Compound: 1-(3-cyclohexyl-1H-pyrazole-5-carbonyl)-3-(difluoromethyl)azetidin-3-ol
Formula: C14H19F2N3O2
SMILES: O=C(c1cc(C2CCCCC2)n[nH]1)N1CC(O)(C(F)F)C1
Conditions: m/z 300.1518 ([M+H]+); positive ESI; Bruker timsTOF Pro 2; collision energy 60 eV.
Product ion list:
67.0545  26 (C5H7+) / 77.0388  61 / 79.0546  49 / 80.0496  43 / 81.0701  32 (C6H9+) / 91.0546  58 / 94.0653  44 / 177.1027  1000 (C10H13N2O+)
Ion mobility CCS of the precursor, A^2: 171.6
